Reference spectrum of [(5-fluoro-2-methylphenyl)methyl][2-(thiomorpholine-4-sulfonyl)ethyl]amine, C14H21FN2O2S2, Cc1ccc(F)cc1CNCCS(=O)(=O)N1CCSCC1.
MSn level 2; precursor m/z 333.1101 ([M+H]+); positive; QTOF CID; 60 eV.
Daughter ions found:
+++ over 30%: 103.055	123.061 | ++ 5 to 30%: 77.039	97.045 | + up to 5%: 95.029	101.039	102.046	109.045	121.045
